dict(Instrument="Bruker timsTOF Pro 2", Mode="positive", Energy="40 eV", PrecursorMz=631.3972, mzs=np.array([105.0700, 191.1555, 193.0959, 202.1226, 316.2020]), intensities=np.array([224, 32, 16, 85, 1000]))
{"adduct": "[2M+H]+", "neutral_mass": "315.1947", "precursor_ion": "C36H51N6O4+", "fragments": "316.2020 C18H26N3O2+; 202.1226 C13H16NO+; 105.0700 C8H9+", "formula": "C18H25N3O2", "rdbe": "8", "groups": "amide; lactam; tertiary amine; benzene ring; piperazine", "smiles": "Cc1cccc(CN2CCN(C(=O)C3CCCC(=O)N3)CC2)c1"}
